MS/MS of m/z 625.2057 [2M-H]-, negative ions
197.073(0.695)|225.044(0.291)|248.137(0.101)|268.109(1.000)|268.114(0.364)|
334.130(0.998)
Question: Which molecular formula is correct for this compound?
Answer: C16H15N3O4
Question: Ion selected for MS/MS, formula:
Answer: C32H29N6O8-
Question: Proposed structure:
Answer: CC(NC(=O)c1ccc(NC(=O)c2ccccn2)cc1)C(=O)O
Question: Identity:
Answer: 2-{[4-(pyridine-2-amido)phenyl]formamido}propanoic acid
Question: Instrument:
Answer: Bruker timsTOF Pro 2
Question: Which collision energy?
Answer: 60 eV
Question: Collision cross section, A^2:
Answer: 253.5
